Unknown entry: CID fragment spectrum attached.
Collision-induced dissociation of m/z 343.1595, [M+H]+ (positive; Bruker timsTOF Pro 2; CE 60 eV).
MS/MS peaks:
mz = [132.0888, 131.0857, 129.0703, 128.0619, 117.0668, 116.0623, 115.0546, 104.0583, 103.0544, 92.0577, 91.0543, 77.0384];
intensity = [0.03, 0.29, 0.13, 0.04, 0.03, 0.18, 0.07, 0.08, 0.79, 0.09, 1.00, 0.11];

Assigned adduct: [M+H]+. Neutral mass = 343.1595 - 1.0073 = 342.1522 Da.
Mass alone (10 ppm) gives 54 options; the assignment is C18H22N4OS, error +2.3 ppm, RDBE 10.
So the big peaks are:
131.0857 C10H11+, loss of C8H12N4OS
129.0703 C10H9+, loss of C8H14N4OS
116.0623 C9H8+, loss of C9H15N4OS
103.0544 C8H7+, loss of C10H16N4OS
91.0543 C7H7+, loss of C11H16N4OS
Here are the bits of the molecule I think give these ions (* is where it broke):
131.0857 *C1(c2ccccc2)CCC1
129.0703 *C1(c2ccccc2)CCC1
The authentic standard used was 1-(3-methyl-1,2,4-thiadiazol-5-yl)-4-(1-phenylcyclobutanecarbonyl)piperazine, C18H22N4OS, SMILES C1CCC1(C(=O)N1CCN(c2nc(C)ns2)CC1)c1ccccc1.
